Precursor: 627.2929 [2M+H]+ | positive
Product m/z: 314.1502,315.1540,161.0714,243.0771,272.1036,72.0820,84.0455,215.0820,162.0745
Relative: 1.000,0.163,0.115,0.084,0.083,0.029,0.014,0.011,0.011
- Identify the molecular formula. C17H19N3O3
- Which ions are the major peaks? 314.1502 C17H20N3O3+; 272.1036 C14H14N3O3+; 243.0771 C13H11N2O3+; 161.0714 C9H9N2O+
- Unsaturation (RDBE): 10
- Structural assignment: C1C(=O)N(C(C)C)CC1C(=O)Nc1ccc(-c2cnco2)cc1
- MS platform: Bruker timsTOF Pro 2
- Which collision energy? 20/40/60 eV combined
- CCS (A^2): 250.8
